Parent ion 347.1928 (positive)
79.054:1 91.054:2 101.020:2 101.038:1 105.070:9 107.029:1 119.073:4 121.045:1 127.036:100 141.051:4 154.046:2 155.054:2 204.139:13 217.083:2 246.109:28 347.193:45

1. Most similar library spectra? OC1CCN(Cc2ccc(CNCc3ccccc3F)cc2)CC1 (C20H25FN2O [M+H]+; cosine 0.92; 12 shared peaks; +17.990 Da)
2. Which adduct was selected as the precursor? [M+H]+
3. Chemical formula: C20H24F2N2O
4. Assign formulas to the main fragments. 246.109 C15H14F2N+, 204.139 C13H18NO+, 127.036 C7H5F2+
5. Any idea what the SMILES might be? OC1CCN(Cc2ccc(CNCc3ccc(F)cc3F)cc2)CC1
6. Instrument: Bruker timsTOF Pro 2
7. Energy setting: stepped 20/40/60 eV
8. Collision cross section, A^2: 177.3
